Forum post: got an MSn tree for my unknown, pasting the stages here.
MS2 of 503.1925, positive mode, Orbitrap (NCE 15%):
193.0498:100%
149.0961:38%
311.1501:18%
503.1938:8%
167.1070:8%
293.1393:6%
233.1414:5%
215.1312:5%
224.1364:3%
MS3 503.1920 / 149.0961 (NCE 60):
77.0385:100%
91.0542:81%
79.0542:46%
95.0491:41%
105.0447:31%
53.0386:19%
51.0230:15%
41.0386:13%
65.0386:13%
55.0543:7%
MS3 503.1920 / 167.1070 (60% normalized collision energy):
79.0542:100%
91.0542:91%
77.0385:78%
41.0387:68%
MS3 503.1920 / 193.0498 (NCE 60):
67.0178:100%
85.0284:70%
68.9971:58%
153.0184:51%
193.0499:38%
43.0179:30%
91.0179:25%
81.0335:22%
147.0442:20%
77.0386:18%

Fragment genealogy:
C26H31O10+, minus C16H18O9 gives C10H13O+
C26H31O10+, minus C16H16O8 gives C10H15O2+
C26H31O10+, minus C16H22O6 gives C10H9O4+
ADDUCT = [M+H-H2O]+
FORMULA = C26H32O11
CLASS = Saccharolipids
SMILES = Cc1cc(=O)c2c(O)cc(OC3OC(COC(=O)C4=CCC(C(C)(C)O)CC4)C(O)C(O)C3O)cc2o1
NAME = cypellocarpin C
MAIN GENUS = Eucalyptus
